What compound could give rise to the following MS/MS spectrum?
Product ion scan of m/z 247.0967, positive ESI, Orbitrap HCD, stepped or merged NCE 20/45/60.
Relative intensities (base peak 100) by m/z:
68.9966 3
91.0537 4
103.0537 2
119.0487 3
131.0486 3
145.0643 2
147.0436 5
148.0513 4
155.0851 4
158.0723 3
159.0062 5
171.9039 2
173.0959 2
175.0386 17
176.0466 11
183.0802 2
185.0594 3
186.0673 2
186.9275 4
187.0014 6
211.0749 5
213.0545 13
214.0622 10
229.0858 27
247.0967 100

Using [M+H]+, the arithmetic 247.0967 - 1.0073 gives 246.0894 Da for M.
9 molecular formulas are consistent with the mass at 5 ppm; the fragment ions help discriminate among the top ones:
C6H16ClFN4O3 -0.3 ppm, 46%
C14H14O4 +0.9 ppm, 76%
C12H16F2OS +1.8 ppm, 61%
C7H14N6O2S -1.9 ppm, 70%
C9H15ClN4O2 +4.3 ppm, 44%
Unlike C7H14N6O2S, C14H14O4 can explain m/z 147.0436, namely as C9H7O2+.
C14H14O4 (+0.9 ppm, RDBE 8) gives the best fit to the product ions.
Product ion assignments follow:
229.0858 C14H13O3+, loss of water (H2O)
214.0622 C13H10O3+, loss of CH5O
213.0545 C13H9O3+, loss of CH6O
211.0749 C14H11O2+, loss of two waters (H4O2)
176.0466 C10H8O3+, loss of C4H7O
175.0386 C10H7O3+, loss of C4H8O
147.0436 C9H7O2+, loss of C5H8O2
Substructure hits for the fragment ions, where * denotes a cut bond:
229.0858 *C1Cc2cc3ccc(=O)oc3cc2OC1(C)C
176.0466 *Cc1cc2ccc(=O)oc2cc1O*
175.0386 *Cc1cc2ccc(=O)oc2cc1O*
147.0436 *c1cc2ccc(=O)oc2cc1*
Ontology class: Phenylpropanoids and polyketides > Coumarins and derivatives > Pyranocoumarins
Q: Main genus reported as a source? Angelica
We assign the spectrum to Decursinol, (-)-, formula C14H14O4, SMILES c12cc3ccc(=O)oc3cc1OC(C)(C)C(O)C2.
